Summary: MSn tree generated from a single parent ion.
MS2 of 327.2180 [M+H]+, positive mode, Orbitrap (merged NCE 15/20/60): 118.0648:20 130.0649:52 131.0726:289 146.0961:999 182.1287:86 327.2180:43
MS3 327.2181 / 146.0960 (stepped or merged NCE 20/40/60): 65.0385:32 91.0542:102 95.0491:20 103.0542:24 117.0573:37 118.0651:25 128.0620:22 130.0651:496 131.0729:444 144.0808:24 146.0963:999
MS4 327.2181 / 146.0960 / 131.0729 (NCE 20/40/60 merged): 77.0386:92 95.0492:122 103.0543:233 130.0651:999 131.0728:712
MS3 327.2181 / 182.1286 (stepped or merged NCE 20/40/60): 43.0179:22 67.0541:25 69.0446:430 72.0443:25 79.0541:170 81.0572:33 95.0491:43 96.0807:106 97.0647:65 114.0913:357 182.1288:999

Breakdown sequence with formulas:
C19H27N4O+, minus C9H15N3O gives C10H12N+, minus CH3 gives C9H9N+
C19H27N4O+, minus C10H11N gives C9H16N3O+
Question: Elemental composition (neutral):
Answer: C19H26N4O
Question: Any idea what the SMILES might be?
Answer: OC1CC(Cn2ccnc2)CC1NCc1cccc2c1NCCC2
